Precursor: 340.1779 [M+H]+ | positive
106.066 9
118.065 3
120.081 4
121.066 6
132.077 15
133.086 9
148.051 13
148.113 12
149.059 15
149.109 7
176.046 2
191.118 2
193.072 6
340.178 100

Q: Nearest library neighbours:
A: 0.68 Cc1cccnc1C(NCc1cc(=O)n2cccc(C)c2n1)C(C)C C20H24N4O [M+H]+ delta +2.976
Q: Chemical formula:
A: C18H21N5O2
Q: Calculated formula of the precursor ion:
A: C18H22N5O2+
Q: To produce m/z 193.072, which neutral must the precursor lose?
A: C10H13N
Q: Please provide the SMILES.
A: c1(=O)cc(C(=O)NCc2cnccc2C(C)(C)C)c2c(ncn2C)[nH]1
Q: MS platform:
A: Bruker timsTOF Pro 2
Q: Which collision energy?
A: stepped 20/40/60 eV
Q: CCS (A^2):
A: 189.0
